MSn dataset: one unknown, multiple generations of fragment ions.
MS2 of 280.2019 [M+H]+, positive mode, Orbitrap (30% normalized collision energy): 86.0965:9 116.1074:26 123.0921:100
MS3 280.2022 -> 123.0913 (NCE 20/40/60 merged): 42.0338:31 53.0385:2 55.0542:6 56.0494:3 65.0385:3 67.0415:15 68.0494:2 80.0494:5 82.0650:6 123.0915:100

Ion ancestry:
C15H26N3O2+ -(C8H15NO2)-> C7H11N2+
formula: C15H25N3O2
smiles: CCC1CN(C(=O)CC(C)c2c(C)n[nH]c2C)CC1O
